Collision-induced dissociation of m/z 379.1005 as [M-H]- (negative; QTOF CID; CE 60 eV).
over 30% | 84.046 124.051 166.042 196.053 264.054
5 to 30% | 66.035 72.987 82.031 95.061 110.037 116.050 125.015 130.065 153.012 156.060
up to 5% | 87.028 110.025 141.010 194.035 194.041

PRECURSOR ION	C17H20ClN4O2S-
FRAGMENTS	196.053 C10H11ClNO-; 166.042 C9H9ClN-; 156.060 C6H10N3S-; 95.061 C5H7N2-; 84.046 C4H6NO-
FORMULA	C17H21ClN4O2S
GROUPS	urea; benzene ring; morpholine; aryl chloride
SMILES	CCCCc1nnc(NC(=O)N2CCOC(c3ccccc3Cl)C2)s1
